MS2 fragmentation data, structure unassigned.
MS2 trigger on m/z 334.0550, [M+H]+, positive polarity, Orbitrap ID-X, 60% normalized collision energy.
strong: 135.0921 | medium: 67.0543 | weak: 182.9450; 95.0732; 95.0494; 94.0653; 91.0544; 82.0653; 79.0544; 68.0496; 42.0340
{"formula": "C15H16BrN3O", "smiles": "Cn1nc(CNC(=O)c2cccc(Br)c2)cc1C1CC1"}
